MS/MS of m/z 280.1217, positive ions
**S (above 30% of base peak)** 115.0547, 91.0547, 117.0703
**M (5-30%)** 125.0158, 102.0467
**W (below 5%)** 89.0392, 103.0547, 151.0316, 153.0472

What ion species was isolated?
[M+H]+
If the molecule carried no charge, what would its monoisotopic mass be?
279.1138
Which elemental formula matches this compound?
C14H18ClN3O
Do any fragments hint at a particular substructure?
125.0158 = chlorobenzyl; 91.0547 = benzyl/tropylium
Note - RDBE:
7
Compound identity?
N-[(2-chloro-6-ethylphenyl)methyl]-5-(propan-2-yl)-1,3,4-oxadiazol-2-amine
Putative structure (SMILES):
CCc1cccc(Cl)c1CNc1nnc(C(C)C)o1
Instrument:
Bruker timsTOF Pro 2
Collision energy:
60 eV
Collision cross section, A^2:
164.0
